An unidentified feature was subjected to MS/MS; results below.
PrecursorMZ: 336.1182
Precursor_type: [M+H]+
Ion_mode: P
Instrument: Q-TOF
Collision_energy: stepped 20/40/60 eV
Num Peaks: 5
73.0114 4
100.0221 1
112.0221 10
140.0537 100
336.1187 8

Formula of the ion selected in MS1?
C16H19FN3O2S+
Chemical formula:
C16H18FN3O2S
What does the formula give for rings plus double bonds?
9
Which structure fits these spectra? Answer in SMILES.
CCC(NC(=O)C(=O)Nc1ccc(C)cc1F)c1ncc(C)s1
